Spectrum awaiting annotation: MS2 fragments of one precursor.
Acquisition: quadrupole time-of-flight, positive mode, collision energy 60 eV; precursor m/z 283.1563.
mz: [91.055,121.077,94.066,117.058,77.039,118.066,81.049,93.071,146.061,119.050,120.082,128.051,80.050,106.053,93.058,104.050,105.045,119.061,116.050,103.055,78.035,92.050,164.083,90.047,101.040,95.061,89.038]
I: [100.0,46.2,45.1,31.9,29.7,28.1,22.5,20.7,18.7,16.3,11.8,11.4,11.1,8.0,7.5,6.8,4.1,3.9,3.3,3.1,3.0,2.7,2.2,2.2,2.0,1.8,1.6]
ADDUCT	[M+H]+
FORMULA	C16H18N4O
SMILES	O=C(NC1CCc2[nH]ncc2C1)N1Cc2ccccc2C1
NAME	N-(4,5,6,7-tetrahydro-1H-indazol-5-yl)-2,3-dihydro-1H-isoindole-2-carboxamide
